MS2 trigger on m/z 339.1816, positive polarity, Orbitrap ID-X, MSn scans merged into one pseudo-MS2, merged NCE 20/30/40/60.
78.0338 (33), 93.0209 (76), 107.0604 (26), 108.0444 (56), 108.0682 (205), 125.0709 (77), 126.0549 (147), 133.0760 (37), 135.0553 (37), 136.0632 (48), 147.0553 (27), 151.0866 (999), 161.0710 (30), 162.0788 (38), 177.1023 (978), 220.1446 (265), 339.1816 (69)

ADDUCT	[M+H]+
CANDIDATE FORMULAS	C19H22N4O2 (+0.1 ppm), C10H24FN8O2P (-0.2 ppm), C16H31FO2S2 (-1.9 ppm); 20 CHNOPSFCl formulas within 5 ppm
FORMULA	C19H22N4O2
SMILES	COc1ccnc(N2CCN(C(C)c3nc4ccccc4o3)CC2)c1
